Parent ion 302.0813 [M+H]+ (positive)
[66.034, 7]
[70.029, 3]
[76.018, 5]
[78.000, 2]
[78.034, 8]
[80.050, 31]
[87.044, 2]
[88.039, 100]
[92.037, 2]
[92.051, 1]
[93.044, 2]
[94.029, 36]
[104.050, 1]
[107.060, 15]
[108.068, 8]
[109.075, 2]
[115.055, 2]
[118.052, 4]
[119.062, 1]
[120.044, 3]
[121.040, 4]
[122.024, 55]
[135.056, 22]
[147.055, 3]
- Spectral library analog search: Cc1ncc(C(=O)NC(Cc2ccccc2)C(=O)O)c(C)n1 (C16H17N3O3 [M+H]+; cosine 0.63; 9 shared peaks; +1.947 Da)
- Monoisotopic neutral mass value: 301.0732
- Formulas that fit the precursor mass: C11H15N3O5S (+2.6 ppm), C12H8FN7O2 (+5.6 ppm), C9H9F6N5 (-7.3 ppm); 51 CHNOPSFCl formulas within 10 ppm
- MolecularFormula: C11H15N3O5S
- Which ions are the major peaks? 135.056 C7H7N2O+, 107.060 C6H7N2+, 88.039 C3H6NO2+, 80.050 C5H6N+, 78.034 C5H4N+
- Structure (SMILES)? CNS(=O)(=O)c1ccc(C(=O)NCCOC(C)=O)cn1
- Instrument: Bruker timsTOF Pro 2
- CE: 60 eV
- CCS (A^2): 169.9
